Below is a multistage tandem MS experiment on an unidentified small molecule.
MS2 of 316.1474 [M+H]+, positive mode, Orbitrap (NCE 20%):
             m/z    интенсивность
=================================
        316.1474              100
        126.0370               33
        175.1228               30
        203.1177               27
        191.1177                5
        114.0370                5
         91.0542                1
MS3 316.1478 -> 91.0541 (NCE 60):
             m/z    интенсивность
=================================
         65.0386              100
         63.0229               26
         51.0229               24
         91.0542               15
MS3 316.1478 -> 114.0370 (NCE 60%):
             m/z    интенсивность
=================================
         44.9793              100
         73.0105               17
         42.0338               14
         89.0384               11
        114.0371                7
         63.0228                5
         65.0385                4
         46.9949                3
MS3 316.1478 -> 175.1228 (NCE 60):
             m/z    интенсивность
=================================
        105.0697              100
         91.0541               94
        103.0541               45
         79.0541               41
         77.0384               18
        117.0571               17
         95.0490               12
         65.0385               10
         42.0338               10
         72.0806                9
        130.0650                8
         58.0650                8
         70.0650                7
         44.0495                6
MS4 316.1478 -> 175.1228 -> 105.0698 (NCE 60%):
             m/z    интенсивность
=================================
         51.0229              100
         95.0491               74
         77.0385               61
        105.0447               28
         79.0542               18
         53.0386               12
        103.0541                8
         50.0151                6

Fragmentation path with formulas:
C17H22N3OS+ -(C10H15N3OS)-> C7H7+
C17H22N3OS+ -(C12H14N2O)-> C5H8NS+
C17H22N3OS+ -(C6H7NOS)-> C11H15N2+ -(C3H6N2)-> C8H9+
- Formula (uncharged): C17H21N3OS
- Write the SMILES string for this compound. Cc1nc(C)c(CN2CCN(Cc3ccccc3)C(=O)C2)s1
